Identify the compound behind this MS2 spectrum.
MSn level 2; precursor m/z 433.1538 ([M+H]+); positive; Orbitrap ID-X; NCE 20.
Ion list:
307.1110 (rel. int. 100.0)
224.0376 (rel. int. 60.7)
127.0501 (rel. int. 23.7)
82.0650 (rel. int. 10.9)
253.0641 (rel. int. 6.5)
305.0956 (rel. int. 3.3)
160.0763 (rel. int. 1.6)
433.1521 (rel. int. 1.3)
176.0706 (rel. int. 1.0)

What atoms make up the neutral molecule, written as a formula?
C20H24N4O5S
Resolved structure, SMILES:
COc1cnc(OC2CCN(S(=O)(=O)c3ccc4c(c3)CCN4C(C)=O)CC2)nc1
Which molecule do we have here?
1-[5-({4-[(5-methoxypyrimidin-2-yl)oxy]piperidin-1-yl}sulfonyl)-2,3-dihydro-1H-indol-1-yl]ethan-1-one
